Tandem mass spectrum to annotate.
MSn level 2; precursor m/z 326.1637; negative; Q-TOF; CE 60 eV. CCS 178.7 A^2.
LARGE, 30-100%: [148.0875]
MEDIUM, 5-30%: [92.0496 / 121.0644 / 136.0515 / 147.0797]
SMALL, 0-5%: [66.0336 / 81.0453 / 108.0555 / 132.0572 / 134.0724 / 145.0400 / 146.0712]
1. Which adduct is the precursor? [M-H]-
2. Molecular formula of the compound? C17H21N5O2
3. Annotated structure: Cc1ccncc1C(=O)NCC1CCC(c2nc(C3CC3)n[nH]2)O1
